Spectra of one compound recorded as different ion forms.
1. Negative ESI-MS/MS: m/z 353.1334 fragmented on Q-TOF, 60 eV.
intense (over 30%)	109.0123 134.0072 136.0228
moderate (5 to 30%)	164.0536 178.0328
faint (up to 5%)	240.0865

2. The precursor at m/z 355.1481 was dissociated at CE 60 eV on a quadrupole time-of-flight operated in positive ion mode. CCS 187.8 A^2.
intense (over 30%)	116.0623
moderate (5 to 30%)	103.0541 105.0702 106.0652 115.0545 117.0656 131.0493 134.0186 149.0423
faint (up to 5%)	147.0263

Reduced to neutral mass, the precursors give 354.1407 from 353.1334 as [M-H]-; 354.1408 from 355.1481 as [M+H]+.
FORMULA: C20H22N2O2S
FRAGMENTS: from the [M-H]- precursor, 178.0328 C9H8NOS-; 164.0536 C9H10NS-; 136.0228 C7H6NS-; 134.0072 C7H4NS-; 109.0123 C6H5S-
SMILES: c1ccc(C(CC(=O)NC2CCSc3ccccc32)NC(C)=O)cc1
